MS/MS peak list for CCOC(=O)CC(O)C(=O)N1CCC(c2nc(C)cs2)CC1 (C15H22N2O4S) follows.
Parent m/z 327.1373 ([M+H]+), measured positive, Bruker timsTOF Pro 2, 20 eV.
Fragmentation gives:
126.0374 (5, C6H8NS+), 181.0797 (2, C9H13N2S+), 183.0953 (11, C9H15N2S+), 235.0901 (3, C12H15N2OS+), 237.1066 (3, C12H17N2OS+), 239.0855 (8, C11H15N2O2S+), 263.0854 (100, C13H15N2O2S+), 265.0845 (2), 281.0958 (56, C13H17N2O3S+), 309.1271 (4, C15H21N2O3S+), 327.1378 (34, C15H23N2O4S+)
